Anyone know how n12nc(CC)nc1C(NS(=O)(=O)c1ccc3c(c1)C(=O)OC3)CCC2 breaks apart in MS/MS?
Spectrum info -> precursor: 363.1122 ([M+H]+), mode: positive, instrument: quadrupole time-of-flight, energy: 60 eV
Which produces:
165.115: 0.13
150.103: 0.92
148.086: 0.03
138.103: 0.13
138.089: 0.03
137.082: 0.06
133.028: 0.16
122.097: 0.09
122.072: 0.05
111.080: 0.05
110.072: 0.04
98.072: 0.17
95.059: 0.07
89.039: 0.22
83.060: 0.35
68.050: 1.00
Collision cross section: 186.7
